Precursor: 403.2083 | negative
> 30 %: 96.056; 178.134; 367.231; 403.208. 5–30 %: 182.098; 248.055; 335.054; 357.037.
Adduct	[M+Cl]-
Formula	C19H30F2N4O
Neutral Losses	ClH (hydrogen chloride) to 367.231
Smiles	Cc1cn(C2CCCCC2)nc1NC(=O)NC(C)C1CCC(F)(F)CC1
Instrument	Orbitrap ID-X
Collision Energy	merged NCE 20/30/60
